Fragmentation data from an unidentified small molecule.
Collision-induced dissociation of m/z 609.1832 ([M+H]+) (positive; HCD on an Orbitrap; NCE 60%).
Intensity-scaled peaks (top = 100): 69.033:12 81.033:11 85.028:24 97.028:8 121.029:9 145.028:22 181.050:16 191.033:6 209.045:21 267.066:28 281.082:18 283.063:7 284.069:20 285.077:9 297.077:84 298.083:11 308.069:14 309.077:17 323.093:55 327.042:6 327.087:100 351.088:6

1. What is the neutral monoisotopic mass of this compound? 608.1741
2. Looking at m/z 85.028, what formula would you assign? C4H5O2+
3. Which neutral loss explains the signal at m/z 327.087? C10H18O9
4. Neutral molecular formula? C28H32O15
5. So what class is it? Flavonoid glycosides
6. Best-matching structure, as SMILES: COc1cc2oc(-c3ccc(O)cc3)cc(=O)c2c(O)c1C1OC(CO)C(O)C(O)C1OC1OC(CO)C(O)C(O)C1O
7. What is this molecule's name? Spinosin
8. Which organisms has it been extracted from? Ziziphus jujuba, Ziziphus spina-christi
